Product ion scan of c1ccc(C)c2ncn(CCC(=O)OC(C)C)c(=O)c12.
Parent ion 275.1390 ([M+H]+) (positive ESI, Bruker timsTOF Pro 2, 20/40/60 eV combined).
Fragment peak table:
|mz|norm. int.|annotation|
|:-:|:-:|:-:|
|91.0544|11||
|106.0653|6||
|116.0499|8||
|118.0657|10||
|134.0603|4||
|144.0446|9|C9H6NO+|
|161.0714|100|C9H9N2O+|
|233.0928|73|C12H13N2O3+|
|275.1399|45|C15H19N2O3+|
Collision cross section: 164.4
